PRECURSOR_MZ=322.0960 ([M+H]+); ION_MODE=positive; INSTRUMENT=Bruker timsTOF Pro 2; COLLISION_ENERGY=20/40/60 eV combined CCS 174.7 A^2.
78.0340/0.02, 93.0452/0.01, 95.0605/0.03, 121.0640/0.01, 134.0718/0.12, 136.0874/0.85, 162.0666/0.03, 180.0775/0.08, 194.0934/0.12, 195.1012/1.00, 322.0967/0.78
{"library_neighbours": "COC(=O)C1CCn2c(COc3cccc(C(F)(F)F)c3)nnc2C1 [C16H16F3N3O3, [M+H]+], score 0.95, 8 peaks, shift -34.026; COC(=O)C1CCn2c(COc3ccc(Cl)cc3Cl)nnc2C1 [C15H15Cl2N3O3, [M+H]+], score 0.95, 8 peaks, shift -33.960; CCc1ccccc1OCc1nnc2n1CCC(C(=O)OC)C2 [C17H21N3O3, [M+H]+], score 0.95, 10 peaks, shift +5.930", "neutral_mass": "321.0880", "candidate_formulas": "C15H16ClN3O3 (+2.2 ppm), C9H17F2NO9 (+4.9 ppm), C18H12FN3O2 (-8.2 ppm), C12H20ClN3O3S (-8.3 ppm), C8H12F5N5O3 (+8.4 ppm); 68 CHNOPSFCl formulas within 10 ppm", "formula": "C15H16ClN3O3", "fragments": "180.0775 C8H10N3O2+, 136.0874 C7H10N3+, 134.0718 C7H8N3+", "groups": "ester, methoxy, benzene ring, aryl chloride", "smiles": "COC(=O)C1CCn2c(COc3ccc(Cl)cc3)nnc2C1"}
